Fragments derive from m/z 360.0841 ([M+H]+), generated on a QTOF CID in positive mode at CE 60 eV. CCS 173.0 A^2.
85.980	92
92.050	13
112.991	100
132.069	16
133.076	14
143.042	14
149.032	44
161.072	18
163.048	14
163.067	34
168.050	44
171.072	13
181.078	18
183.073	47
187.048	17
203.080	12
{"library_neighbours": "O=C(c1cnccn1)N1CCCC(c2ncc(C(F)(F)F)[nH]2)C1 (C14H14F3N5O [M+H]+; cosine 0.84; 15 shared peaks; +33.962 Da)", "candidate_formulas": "C8H17F4N3O6S (-1.7 ppm), C14H13ClF3N5O (+2.1 ppm), C10H18ClF4NO6 (+2.6 ppm), C14H10FN7O4 (-2.8 ppm), C9H18F4NO7P (+3.1 ppm); 118 CHNOPSFCl formulas within 10 ppm", "formula": "C14H13ClF3N5O", "fragments": "187.048 C8H6F3N2+, 183.073 C9H9F2N2+, 163.067 C9H8FN2+, 161.072 C9H9N2O+, 149.032 C5H4F3N2+", "smiles": "O=C(c1ncncc1Cl)N1CCCC(c2ncc(C(F)(F)F)[nH]2)C1"}
